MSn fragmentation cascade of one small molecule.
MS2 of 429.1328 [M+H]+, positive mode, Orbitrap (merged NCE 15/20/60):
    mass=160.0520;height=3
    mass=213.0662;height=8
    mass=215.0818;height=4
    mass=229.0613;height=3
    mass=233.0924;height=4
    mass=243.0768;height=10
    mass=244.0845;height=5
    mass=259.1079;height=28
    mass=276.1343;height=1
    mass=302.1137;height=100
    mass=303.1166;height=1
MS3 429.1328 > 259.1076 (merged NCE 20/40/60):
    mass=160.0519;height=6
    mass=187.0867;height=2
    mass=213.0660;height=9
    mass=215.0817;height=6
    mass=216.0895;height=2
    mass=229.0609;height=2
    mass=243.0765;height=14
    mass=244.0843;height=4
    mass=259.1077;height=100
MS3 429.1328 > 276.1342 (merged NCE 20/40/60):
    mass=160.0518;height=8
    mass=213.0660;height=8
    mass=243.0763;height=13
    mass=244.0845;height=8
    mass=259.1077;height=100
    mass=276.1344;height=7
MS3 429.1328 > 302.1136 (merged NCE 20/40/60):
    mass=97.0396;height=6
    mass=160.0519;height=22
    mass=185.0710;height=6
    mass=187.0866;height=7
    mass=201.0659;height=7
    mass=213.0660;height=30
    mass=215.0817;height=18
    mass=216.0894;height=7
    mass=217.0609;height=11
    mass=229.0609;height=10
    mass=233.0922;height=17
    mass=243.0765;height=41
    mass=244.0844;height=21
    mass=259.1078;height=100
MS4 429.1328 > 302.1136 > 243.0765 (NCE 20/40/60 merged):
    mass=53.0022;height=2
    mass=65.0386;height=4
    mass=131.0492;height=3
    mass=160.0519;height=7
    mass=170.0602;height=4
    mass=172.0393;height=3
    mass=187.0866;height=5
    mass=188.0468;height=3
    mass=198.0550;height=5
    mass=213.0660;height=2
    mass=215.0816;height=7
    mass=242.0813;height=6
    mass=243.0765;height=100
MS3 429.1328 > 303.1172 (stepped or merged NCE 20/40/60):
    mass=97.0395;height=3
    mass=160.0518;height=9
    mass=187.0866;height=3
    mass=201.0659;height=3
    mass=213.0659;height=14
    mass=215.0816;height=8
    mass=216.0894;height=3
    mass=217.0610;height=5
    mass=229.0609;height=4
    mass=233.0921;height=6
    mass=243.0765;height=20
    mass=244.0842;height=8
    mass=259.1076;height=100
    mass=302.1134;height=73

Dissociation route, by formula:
C21H22ClN4O4+ -(C7H7ClN2O)-> C14H15N2O3+
C21H22ClN4O4+ -(C7H4ClNO)-> C14H18N3O3+
C21H22ClN4O4+ -(C6H6ClN)-> C15H16N3O4+ -(C2H5NO)-> C13H11N2O3+
1. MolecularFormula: C21H21ClN4O4
2. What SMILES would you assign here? COc1ccc(-c2ccc(=O)n(CCNC(=O)Nc3ccccc3Cl)n2)cc1OC
